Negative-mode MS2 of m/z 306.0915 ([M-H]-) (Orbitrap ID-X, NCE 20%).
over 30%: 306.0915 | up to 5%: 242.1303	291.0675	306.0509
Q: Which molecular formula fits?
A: C14H17N3O3S
Q: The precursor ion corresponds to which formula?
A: C14H16N3O3S-
Q: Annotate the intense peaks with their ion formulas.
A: 291.0675 C13H13N3O3S-
Q: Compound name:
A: N-((6-(furan-2-yl)pyridin-3-yl)methyl)pyrrolidine-1-sulfonamide
Q: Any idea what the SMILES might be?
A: N1(S(=O)(=O)NCc2ccc(-c3ccco3)nc2)CCCC1
